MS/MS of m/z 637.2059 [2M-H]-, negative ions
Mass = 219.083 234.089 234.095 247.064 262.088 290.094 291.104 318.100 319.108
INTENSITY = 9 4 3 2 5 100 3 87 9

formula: C17H13N5O2
smiles: c1c(NC(=O)c2cc3cc(C)ccc3o2)cccc1-c1nnn[nH]1
instrument: Bruker timsTOF Pro 2
collision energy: 40 eV
ccs: 261.3
